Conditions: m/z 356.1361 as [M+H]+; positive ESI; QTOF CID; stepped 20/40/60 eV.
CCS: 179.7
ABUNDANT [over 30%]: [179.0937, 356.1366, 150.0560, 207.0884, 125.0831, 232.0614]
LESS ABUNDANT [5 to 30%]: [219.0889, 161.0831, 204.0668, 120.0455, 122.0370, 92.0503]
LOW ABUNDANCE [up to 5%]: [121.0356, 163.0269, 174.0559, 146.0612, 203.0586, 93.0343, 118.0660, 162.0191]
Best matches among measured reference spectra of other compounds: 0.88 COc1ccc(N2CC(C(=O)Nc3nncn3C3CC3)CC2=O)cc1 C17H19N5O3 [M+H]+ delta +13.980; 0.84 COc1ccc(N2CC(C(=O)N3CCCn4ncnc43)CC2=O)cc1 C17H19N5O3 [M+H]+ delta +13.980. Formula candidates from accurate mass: C11H22ClF4N3O3 (+0.7 ppm), C7H21ClF3N9S (+2.0 ppm), C17H17N5O4 (+2.2 ppm), C17H20ClF2N3O (+7.1 ppm), C19H21ClF3N (-7.4 ppm); 69 CHNOPSFCl formulas within 10 ppm. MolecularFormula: C17H17N5O4. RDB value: 12. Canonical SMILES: O=C(Nc1nncn1C1CC1)C1CC(=O)N(c2ccc3c(c2)OCO3)C1.
